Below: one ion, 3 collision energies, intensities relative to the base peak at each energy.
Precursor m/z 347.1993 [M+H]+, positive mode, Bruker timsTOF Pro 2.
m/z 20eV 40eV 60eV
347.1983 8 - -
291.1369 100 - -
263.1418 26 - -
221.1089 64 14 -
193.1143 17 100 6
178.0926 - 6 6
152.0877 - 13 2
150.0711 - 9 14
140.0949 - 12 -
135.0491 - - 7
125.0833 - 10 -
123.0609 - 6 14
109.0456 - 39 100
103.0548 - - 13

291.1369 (C13H16FN6O+) dominates at low energy and 109.0456 (C7H6F+) at high energy.
FRAGMENTS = 291.1369 C13H16FN6O+, 263.1418 C12H16FN6+, 221.1089 C12H14FN2O+, 193.1143 C11H14FN2+, 152.0877 C9H11FN+, 150.0711 C9H9FN+, 123.0609 C8H8F+, 109.0456 C7H6F+
FORMULA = C17H23FN6O
SMILES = CC(C)(C)n1nnnc1CN1CCN(Cc2cccc(F)c2)C(=O)C1
